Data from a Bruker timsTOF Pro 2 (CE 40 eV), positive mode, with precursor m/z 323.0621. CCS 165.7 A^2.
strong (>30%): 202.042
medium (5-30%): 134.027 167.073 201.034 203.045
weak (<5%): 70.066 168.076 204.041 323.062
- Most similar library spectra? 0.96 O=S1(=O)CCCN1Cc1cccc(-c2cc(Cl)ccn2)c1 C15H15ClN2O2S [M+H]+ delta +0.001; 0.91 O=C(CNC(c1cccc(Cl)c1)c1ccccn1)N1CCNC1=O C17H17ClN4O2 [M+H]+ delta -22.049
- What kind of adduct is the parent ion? [M+H]+
- Which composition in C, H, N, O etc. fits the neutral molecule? C15H15ClN2O2S
- functional_groups: sulfonamide, benzene ring, pyridine, aryl chloride
- Structure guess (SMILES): O=S1(=O)CCCN1Cc1cccc(-c2ncccc2Cl)c1
